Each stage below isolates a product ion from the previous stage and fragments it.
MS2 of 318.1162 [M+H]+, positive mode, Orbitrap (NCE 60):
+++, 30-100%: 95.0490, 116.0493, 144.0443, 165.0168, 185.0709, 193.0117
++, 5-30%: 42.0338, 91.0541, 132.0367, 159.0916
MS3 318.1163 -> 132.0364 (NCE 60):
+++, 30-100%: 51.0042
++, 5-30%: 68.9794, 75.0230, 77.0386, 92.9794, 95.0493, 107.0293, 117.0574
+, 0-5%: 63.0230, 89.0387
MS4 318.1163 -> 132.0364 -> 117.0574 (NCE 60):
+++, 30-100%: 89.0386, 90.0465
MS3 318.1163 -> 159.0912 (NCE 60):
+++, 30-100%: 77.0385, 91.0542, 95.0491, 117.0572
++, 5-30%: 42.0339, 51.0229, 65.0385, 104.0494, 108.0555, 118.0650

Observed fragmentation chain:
C15H14F2N5O+ -(C11H10N2O)-> C4H4F2N3+
C15H14F2N5O+ -(C5H3F2N3O)-> C10H11N2+
Formula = C15H13F2N5O
Smiles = Cc1nn(-c2ccccc2)cc1C(=O)Nc1cnn(C(F)F)c1
